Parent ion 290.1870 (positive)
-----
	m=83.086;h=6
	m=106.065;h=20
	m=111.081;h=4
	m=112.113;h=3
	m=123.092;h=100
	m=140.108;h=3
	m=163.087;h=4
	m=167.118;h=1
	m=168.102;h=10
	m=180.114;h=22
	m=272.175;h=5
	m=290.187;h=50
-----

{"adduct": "[M+H]+", "formula": "C16H23N3O2", "smiles": "CC(NC(=O)CNC(=O)C1CCCCC1)c1ccccn1", "instrument": "Bruker timsTOF Pro 2", "collision_energy": "20 eV", "ccs": "169.7"}
